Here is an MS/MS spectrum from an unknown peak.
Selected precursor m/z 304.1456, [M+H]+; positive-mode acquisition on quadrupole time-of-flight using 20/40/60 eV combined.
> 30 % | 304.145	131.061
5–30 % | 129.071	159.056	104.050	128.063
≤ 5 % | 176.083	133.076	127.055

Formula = C19H17N3O
Smiles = c1ccc2c(c1)C1C(C2)C1NC(=O)Cc1c[nH]c2ncccc12
